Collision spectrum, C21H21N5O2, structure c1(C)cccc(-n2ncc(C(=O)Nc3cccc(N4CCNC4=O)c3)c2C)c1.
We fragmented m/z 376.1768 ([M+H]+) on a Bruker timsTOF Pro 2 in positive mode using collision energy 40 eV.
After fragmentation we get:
131.0710	3
132.0805	2
146.0967	3
161.0715	5	C9H9N2O+
173.1080	60	C11H13N2+
199.0872	100	C12H11N2O+
204.0779	4	C10H10N3O2+
358.1663	8	C21H20N5O+
